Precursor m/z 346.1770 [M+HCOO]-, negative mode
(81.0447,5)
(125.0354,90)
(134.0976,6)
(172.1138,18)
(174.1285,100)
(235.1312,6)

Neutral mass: 301.1790. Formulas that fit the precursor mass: C17H23N3O2 (-0.8 ppm), C12H24ClN7 (+2.1 ppm), C12H23F4N3O (+3.6 ppm), C10H20FN9O (+4.4 ppm), C16H28ClNO2 (-6.8 ppm); 16 CHNOPSFCl formulas within 10 ppm. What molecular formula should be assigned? C17H23N3O2. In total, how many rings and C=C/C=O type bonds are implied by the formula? 8. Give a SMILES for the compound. C(N)(=O)NC1(C(=O)N2CC(CC)(CC)c3ccccc32)CC1. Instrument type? Bruker timsTOF Pro 2. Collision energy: 40 eV. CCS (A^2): 180.1.
